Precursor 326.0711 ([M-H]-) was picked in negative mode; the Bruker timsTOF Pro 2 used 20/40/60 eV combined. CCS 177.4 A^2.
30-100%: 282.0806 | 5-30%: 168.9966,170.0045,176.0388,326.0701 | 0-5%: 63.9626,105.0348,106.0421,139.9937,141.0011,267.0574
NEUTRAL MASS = 327.0777
PRECURSOR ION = C14H16NO6S-
FRAGMENTS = 282.0806 C13H16NO4S-, 176.0388 C6H10NO3S-, 170.0045 C7H6O3S-
FORMULA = C14H17NO6S
RDBE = 7
GROUPS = carboxylic acid, methoxy, sulfonamide, benzene ring
SMILES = c1(S(=O)(=O)N(C2CC2)C2COC2)ccc(C(=O)O)cc1OC
NAME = 4-[cyclopropyl(oxetan-3-yl)sulfamoyl]-3-methoxybenzoic acid
